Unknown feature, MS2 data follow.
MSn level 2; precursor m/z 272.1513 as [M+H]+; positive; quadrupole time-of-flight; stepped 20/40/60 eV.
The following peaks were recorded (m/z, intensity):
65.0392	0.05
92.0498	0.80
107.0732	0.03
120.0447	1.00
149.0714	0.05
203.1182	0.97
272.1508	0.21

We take [M+H]+, so the intact neutral weighs 272.1513 - 1.0073 = 271.1440 Da.
14 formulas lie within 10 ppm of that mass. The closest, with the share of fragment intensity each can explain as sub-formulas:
C11H18FN5O2 -1.6 ppm, 100%
C14H17N5O +2.6 ppm, 100%
C11H21N5OS -9.8 ppm, 100%
Parsimony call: C14H17N5O (+2.6 ppm, RDBE 9) beats C11H18FN5O2, which covers the fragments equally but needs more heteroatom kinds.
Fragment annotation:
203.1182 C12H15N2O+, loss of C2H3N3
149.0714 C8H9N2O+, loss of C6H9N3
120.0447 C7H6NO+, loss of C7H12N4
92.0498 C6H6N+, loss of C8H12N4O
65.0392 C5H5+, loss of C9H13N5O
Interpreted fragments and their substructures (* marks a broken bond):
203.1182 *C1CCCN(C(=O)c2cncc(C)c2)C1
120.0447 *C(=O)c1cncc(C)c1
92.0498 *c1cncc(C)c1
Output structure Cc1cncc(C(=O)N2CCCC(n3ccnn3)C2)c1, formula C14H17N5O.
